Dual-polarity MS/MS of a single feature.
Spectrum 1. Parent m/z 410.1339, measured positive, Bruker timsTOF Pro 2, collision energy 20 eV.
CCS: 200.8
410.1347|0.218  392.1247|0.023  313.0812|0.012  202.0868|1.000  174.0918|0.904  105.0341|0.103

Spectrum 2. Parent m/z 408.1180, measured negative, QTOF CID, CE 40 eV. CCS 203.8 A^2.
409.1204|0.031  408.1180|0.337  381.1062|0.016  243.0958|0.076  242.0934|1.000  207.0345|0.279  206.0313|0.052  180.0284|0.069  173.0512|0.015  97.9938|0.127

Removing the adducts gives 409.1266 from 410.1339 as [M+H]+; 409.1253 from 408.1180 as [M-H]-.
Elemental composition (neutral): C22H20FN3O2S. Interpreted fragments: from the [M-H]- precursor, 206.0313 C10H7FN2S-; 97.9938 C3H2N2S-. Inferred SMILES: O=C(Nc1ncc(Cc2ccc(F)cc2)s1)C1CCCN1C(=O)c1ccccc1.
